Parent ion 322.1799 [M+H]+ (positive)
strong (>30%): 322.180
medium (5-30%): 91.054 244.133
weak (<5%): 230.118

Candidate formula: C21H23NO2
What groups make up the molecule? lactam, methoxy, benzene ring
Annotated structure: COc1ccc2c(c1)C(=O)N(Cc1ccccc1)C1CCCCC21
Instrument: Orbitrap ID-X
CE: NCE 20
